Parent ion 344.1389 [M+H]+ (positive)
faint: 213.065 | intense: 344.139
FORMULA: C21H17N3O2
SMILES: c12ncccc1oc(-c1ccc(NC(=O)c3cc(C)cc(C)c3)cc1)n2
INSTRUMENT: Orbitrap ID-X
COLLISION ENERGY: 20% (normalized)
